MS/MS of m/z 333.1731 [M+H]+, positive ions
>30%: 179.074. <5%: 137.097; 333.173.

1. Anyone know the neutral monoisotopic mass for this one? 332.1649
2. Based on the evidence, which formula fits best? C17H21FN4O2
3. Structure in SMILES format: O=C(CCCC1CCOCC1)Nc1cccc(F)c1-c1nc[nH]n1
4. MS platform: Bruker timsTOF Pro 2
5. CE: 20 eV
6. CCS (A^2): 173.7
